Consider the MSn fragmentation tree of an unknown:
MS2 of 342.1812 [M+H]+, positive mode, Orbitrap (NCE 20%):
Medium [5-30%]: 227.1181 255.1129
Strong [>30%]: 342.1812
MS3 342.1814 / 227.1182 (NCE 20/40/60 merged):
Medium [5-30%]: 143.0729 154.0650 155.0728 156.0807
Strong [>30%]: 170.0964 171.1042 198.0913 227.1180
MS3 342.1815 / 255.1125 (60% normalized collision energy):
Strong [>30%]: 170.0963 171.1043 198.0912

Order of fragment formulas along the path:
C19H24N3O3+, minus C5H9NO2 gives C14H15N2O+
C19H24N3O3+, minus C4H9NO gives C15H15N2O2+
- Which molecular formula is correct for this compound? C19H23N3O3
- Structure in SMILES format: CCc1nc2ccccc2c(C(=O)NCC(=O)N2CCOCC2)c1C
